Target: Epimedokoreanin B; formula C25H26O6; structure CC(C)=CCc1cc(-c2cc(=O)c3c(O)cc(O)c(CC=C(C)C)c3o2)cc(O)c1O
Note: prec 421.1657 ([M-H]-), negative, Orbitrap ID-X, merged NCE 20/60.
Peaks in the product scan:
   mass/charge          Abund
      421.1653           1.00
      201.0911           0.19
      311.0550           0.16
      366.1098           0.11
      323.0547           0.09
      309.0393           0.07
      365.1020           0.06
      219.0652           0.05
      295.0602           0.05
      351.0861           0.05
      163.0028           0.05
      283.0601           0.05
      377.1021           0.05
      146.0364           0.05
      405.1335           0.04
      133.0651           0.04
